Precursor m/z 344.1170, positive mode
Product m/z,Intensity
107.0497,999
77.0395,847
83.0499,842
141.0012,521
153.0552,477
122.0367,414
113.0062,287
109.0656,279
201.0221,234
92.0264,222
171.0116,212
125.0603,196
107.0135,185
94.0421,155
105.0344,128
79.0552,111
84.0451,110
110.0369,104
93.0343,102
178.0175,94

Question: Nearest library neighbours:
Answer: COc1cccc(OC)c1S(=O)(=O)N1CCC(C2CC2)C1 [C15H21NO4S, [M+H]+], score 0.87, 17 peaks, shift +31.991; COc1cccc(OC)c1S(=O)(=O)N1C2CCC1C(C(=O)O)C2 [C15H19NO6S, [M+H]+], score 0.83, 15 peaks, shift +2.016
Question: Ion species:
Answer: [M+H]+
Question: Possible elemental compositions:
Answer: C15H21NO6S (+2.2 ppm), C13H18FN5O3S (-5.0 ppm), C13H18ClF4N3O (+6.6 ppm); 68 CHNOPSFCl formulas within 10 ppm
Question: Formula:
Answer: C15H21NO6S
Question: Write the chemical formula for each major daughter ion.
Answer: 201.0221 C8H9O4S+, 141.0012 C6H5O2S+, 122.0367 C7H6O2+, 109.0656 C7H9O+, 107.0497 C7H7O+, 92.0264 C6H4O+, 83.0499 C5H7O+, 77.0395 C6H5+
Question: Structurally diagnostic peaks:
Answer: 77.0395 = phenyl
Question: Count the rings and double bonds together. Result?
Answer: 6
Question: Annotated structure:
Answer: COc1cccc(OC)c1S(=O)(=O)N1CCOCC12CCOC2
Question: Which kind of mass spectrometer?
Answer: Bruker timsTOF Pro 2
Question: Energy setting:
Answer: 40 eV
Question: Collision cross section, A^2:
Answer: 167.6
